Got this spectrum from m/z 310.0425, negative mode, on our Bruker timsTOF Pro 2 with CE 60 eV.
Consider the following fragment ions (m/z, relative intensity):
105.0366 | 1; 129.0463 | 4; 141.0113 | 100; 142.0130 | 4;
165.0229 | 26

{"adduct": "[M-H]-", "formula": "C13H14ClN3O2S", "fragments": "141.0113 C7H6ClO-", "rdbe": "8", "groups": "amide, benzene ring, aryl chloride", "smiles": "CCc1nnc(NC(=O)COc2ccc(Cl)c(C)c2)s1"}
